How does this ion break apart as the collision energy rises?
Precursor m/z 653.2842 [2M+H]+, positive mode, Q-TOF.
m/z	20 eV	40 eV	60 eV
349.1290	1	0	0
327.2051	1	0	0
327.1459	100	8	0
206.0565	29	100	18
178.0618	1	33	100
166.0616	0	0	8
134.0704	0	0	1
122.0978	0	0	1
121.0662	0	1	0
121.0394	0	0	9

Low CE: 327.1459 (C17H19N4O3+) most intense. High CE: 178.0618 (C8H8N3O2+) most intense.
Q: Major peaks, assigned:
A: 327.1459 C17H19N4O3+, 206.0565 C9H8N3O3+, 178.0618 C8H8N3O2+
Q: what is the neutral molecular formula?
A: C17H18N4O3
Q: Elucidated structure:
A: Cc1ccc(NC(=O)Cn2c(=O)c(C#N)c(C)n(C)c2=O)c(C)c1
Q: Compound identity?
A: 2-(5-cyano-3,4-dimethyl-2,6-dioxo-1,2,3,6-tetrahydropyrimidin-1-yl)-N-(2,4-dimethylphenyl)acetamide
